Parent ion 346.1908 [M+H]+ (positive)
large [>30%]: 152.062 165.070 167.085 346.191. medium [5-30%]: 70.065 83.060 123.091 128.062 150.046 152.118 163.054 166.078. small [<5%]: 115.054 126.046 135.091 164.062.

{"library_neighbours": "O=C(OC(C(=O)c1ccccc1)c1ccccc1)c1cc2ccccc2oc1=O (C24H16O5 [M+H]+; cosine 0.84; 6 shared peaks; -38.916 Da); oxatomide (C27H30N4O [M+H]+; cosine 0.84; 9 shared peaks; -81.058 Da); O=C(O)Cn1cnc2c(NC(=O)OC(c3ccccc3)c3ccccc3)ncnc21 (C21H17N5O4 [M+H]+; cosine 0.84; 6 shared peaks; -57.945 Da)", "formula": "C22H23N3O", "fragments": "167.085 C13H11+; 166.078 C13H10+; 165.070 C13H9+; 152.118 C8H14N3+; 135.091 C8H11N2+; 123.091 C7H11N2+; 83.060 C4H7N2+; 70.065 C4H8N+", "groups": "amide, benzene ring, imidazole", "smiles": "Cc1nccn1CC1CN(C(=O)C(c2ccccc2)c2ccccc2)C1", "instrument": "Orbitrap ID-X, MSn scans merged into one pseudo-MS2", "collision_energy": "merged NCE 20/40/45/60"}
